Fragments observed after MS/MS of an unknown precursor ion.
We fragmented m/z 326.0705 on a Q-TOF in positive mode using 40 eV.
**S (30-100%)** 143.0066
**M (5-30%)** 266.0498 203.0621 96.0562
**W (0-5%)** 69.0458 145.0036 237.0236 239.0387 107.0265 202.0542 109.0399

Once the [M+H]+ adduct is accounted for, M = 326.0705 - 1.0073 = 325.0632 Da.
Exam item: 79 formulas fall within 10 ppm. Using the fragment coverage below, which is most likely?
C14H13ClFN3O3 +0.9 ppm, 100%
C13H13FN3O4P +1.4 ppm, 100%
C12H9F2N5O4 +3.0 ppm, 100%
Fragment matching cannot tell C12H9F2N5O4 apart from C14H13ClFN3O3; the correct formula is C14H13ClFN3O3 (+0.9 ppm, RDBE 9).
Breaking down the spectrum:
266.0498 C12H10ClFN3O+, loss of C2H4O2
143.0066 C7H5ClF+, loss of C7H9N3O3
96.0562 C4H6N3+, loss of C10H8ClFO3
Fragment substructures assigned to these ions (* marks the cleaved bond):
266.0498 *Cn1cc(NC(=O)Cc2ccc(F)cc2Cl)cn1
143.0066 *Cc1ccc(F)cc1Cl
96.0562 *Cn1cc(N*)cn1
ID: COC(=O)Cn1cc(NC(=O)Cc2ccc(F)cc2Cl)cn1  FORMULA: C14H13ClFN3O3
